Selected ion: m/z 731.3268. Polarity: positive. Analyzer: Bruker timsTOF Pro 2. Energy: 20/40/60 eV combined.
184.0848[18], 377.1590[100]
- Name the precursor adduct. [2M+Na]+
- Formula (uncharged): C19H22N4O3
- Proposed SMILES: COc1ccc(CNC(=O)NCCc2cn3ccccc3n2)cc1OC
- Name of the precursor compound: 1-[(3,4-dimethoxyphenyl)methyl]-3-(2-{imidazo[1,2-a]pyridin-2-yl}ethyl)urea
